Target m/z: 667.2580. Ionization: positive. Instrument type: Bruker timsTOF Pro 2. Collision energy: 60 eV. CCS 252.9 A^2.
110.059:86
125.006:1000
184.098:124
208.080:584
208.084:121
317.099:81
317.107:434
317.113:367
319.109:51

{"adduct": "[2M+H]+", "neutral_mass": "333.1259", "formula": "C15H19N5O2S", "fragments": "317.107 C15H17N4O2S+; 208.080 C11H14NOS+; 125.006 C6H5OS+", "rdbe": "9", "smiles": "Cc1csc(C(=O)N2CCC(n3cnc(C(N)=O)c3N)CC2)c1"}
